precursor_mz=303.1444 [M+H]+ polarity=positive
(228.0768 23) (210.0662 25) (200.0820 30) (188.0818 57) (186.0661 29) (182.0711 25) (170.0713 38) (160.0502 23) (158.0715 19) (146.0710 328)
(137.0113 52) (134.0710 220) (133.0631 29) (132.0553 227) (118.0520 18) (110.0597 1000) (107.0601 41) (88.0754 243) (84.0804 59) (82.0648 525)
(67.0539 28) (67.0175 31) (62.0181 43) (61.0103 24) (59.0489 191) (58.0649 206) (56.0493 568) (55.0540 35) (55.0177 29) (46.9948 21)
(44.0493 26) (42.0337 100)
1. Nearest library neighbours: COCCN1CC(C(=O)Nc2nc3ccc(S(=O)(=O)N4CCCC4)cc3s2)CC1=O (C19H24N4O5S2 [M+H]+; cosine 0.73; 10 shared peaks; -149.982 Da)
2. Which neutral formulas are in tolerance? C15H18N4O3 (-2.5 ppm), C14H26Cl2F2 (-2.8 ppm), C15H21ClF2N2 (+3.3 ppm); 16 CHNOPSFCl formulas within 5 ppm
3. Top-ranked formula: C15H18N4O3
4. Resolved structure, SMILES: COCCN1CC(C(=O)Nc2ccc3[nH]ncc3c2)CC1=O
5. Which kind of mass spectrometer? Orbitrap ID-X
6. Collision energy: 60% (normalized)
